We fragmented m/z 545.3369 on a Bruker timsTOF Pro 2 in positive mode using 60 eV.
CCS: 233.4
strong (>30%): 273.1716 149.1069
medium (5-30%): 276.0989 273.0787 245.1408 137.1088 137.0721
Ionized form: [2M+H]+. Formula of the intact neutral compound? C15H20N4O. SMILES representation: C1(C#N)(C(=O)N2CCCC(c3cc(C)[nH]n3)C2)CCC1. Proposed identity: 1-[3-(5-methyl-1H-pyrazol-3-yl)piperidine-1-carbonyl]cyclobutane-1-carbonitrile.
